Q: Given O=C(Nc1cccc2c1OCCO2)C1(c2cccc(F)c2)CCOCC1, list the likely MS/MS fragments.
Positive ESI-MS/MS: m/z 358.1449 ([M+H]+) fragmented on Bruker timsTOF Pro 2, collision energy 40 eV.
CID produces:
179.0873 <31> <C11H12FO+>
161.0767 <40> <C11H10F+>
152.0714 <18>
151.0924 <8> <C10H12F+>
151.0563 <4> <C9H8FO+>
149.0766 <100> <C10H10F+>
146.0535 <16> <C10H7F+>
135.0613 <33> <C9H8F+>
134.0535 <3> <C9H7F+>
133.0458 <3> <C9H6F+>
129.0710 <4>
123.0609 <25> <C8H8F+>
121.0454 <7> <C8H6F+>
109.0456 <57> <C7H6F+>
103.0552 <3>
83.0502 <4> <C5H7O+>
